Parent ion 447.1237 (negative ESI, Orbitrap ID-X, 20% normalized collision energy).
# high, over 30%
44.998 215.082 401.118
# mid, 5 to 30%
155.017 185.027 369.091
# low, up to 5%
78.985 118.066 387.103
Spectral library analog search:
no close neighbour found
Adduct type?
[M+HCOO]-
Which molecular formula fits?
C20H22N2O5S
For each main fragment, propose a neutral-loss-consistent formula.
401.118 C20H21N2O5S-, 387.103 C19H19N2O5S-, 369.091 C19H17N2O4S-, 215.082 C12H11N2O2-, 185.027 C8H9O3S-, 155.017 C7H7O2S-, 78.985 CH3O2S-
Inferred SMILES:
COc1ccc(S(C)(=O)=O)cc1C(=O)NC1CCN(Cc2ccccc2)C1=O
